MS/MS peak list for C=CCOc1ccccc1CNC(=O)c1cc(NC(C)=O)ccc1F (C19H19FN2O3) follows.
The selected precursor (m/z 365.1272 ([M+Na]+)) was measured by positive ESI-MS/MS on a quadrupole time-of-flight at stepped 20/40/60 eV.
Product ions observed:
strong (>30%): 324.0879 [C16H14FN2NaO3+] 365.1270 [C19H19FN2NaO3+]
medium (5-30%): 219.0537 [C9H9FN2NaO2+] 231.0553 281.0819 [C15H13FNNaO2+]
weak (<5%): 173.0221 175.0420 249.1245
Ion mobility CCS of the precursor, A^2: 186.2
